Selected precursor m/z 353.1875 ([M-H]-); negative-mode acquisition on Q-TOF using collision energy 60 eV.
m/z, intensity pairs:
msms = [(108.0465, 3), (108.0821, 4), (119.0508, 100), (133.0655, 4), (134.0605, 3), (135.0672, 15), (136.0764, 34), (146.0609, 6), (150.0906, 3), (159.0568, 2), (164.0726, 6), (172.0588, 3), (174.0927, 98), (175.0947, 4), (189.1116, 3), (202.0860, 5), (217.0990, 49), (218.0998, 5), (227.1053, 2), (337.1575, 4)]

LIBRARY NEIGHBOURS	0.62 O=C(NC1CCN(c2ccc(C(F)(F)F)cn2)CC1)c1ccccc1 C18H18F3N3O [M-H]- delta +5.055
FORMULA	C21H26N2O3
SMILES	COc1cccc(C2CCN(C(=O)c3cc(O)nc(C(C)C)c3)CC2)c1
